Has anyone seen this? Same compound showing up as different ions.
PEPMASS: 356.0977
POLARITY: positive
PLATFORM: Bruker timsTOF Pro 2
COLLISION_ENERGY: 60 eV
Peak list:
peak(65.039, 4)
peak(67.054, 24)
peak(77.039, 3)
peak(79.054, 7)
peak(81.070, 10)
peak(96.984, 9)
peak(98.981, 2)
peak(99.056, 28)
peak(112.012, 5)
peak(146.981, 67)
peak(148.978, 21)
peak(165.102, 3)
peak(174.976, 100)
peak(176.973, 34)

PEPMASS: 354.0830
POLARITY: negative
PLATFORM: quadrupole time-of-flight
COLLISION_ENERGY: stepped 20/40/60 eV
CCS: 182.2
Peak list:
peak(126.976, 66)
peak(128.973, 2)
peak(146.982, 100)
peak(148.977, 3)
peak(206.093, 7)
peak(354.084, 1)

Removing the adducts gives 355.0904 from 356.0977 as [M+H]+, 355.0903 from 354.0830 as [M-H]-.
{"formula": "C16H16ClF2N3O2", "fragments": "from the [M+H]+ precursor, 174.976 C7H2ClF2O+, 146.981 C6H2ClF2+, 99.056 C4H7N2O+, 81.070 C6H9+, 67.054 C5H7+", "smiles": "C1(NC(=O)c2cc(F)c(Cl)cc2F)CCC(Cc2nnc(C)o2)C1"}
